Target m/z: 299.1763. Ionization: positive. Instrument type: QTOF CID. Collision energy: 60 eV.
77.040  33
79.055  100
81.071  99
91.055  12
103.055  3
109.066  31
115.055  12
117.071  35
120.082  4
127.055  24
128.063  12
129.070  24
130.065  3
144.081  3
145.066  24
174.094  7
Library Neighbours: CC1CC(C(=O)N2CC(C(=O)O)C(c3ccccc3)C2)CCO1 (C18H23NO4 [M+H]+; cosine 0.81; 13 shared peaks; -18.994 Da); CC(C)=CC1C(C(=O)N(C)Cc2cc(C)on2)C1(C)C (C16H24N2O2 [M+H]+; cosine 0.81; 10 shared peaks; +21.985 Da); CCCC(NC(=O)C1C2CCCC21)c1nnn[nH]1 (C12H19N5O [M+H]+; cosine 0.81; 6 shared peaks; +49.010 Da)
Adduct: [M+H]+
Neutral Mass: 298.1681
Formula: C18H22N2O2
Diagnostic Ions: 91.055 = benzyl/tropylium; 77.040 = phenyl
Groups: amide; benzene ring; pyrrolidine
Smiles: NC(=O)C1CN(C(=O)C2C3CCCC32)CC1c1ccccc1
